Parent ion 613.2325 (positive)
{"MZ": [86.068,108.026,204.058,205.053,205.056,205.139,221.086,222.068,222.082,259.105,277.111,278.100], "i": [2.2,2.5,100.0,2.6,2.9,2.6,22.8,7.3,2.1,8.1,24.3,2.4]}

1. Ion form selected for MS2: [2M+H]+
2. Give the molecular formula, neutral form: C14H15FN4O3
3. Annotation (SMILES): Cc1nc(C(=O)NCC2COCO2)nn1-c1ccc(F)cc1
4. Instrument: Bruker timsTOF Pro 2
5. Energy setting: 60 eV
6. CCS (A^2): 242.9
